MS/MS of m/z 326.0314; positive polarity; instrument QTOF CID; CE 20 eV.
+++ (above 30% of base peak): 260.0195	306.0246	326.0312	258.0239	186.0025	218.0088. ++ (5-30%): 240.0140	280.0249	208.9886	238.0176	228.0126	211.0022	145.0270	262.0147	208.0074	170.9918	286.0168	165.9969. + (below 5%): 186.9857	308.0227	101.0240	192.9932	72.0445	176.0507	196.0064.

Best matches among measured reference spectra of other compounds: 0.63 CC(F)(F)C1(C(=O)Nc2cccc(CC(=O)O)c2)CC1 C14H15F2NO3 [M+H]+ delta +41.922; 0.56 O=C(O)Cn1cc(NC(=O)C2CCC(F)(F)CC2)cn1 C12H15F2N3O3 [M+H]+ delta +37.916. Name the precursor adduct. [M+H]+. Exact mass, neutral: 325.0232. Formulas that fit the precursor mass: C13H8FNO8 (+2.2 ppm), C11H10F3NO5S (+2.9 ppm), C11H4N9O2P (+4.8 ppm), C8H17ClFNO5S2 (+6.3 ppm), C14H13ClNO4P (-9.1 ppm); 90 CHNOPSFCl formulas within 10 ppm. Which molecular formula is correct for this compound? C11H10F3NO5S. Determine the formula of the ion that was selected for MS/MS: C11H11F3NO5S+. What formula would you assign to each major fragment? 308.0227 C11H9F3NO4S+, 306.0246 C11H10F2NO5S+, 286.0168 C11H9FNO5S+, 280.0249 C10H9F3NO3S+, 262.0147 C10H7F3NO2S+, 186.0025 C7H5FNO2S+, 145.0270 C7H4F3+, 101.0240 C4H5O3+. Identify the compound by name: 3-hydroxy-1-[2-(trifluoromethyl)benzenesulfonyl]azetidine-3-carboxylic acid. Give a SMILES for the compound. O=C(O)C1(O)CN(S(=O)(=O)c2ccccc2C(F)(F)F)C1.
